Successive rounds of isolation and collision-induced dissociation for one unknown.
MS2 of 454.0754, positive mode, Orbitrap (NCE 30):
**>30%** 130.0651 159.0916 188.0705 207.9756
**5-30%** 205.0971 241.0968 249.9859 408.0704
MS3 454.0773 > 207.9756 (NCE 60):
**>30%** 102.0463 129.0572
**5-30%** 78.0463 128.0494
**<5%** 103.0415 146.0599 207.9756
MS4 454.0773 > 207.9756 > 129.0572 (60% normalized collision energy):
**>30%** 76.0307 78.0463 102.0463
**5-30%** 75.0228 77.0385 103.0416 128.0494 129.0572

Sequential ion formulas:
C22H21BrN3O3+ -(C13H14N2O3)-> C9H7BrN+ -(Br)-> C9H7N+
adduct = [M+H]+
formula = C22H20BrN3O3
smiles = O=C(CCn1ccc2c(Br)cccc21)NC(Cc1c[nH]c2ccccc12)C(=O)O
